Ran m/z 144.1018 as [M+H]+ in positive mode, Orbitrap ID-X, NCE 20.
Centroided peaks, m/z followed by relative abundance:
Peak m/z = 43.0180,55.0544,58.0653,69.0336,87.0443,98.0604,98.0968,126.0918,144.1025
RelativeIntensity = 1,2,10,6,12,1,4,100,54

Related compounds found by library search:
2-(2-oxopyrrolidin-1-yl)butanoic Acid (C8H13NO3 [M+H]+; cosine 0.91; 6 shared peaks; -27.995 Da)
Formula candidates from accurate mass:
C7H13NO2 (-0.7 ppm)
Empirical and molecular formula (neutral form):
C7H13NO2
Suggested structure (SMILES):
CCC1NCCC1C(=O)O
